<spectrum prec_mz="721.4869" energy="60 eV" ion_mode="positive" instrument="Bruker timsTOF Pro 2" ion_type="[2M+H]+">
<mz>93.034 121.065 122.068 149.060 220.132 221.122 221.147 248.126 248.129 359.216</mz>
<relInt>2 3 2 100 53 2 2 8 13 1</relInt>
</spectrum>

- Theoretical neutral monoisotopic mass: 360.2413
- Molecular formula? C21H32N2O3
- Determine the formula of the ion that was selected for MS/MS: C42H65N4O6+
- Functional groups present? amide; benzene ring
- Elucidated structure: CCOc1ccccc1C(=O)NC(C(=O)NC1CCCCCC1)C(C)C
- So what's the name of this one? (2S)-N-cycloheptyl-2-[(2-ethoxyphenyl)formamido]-3-methylbutanamide
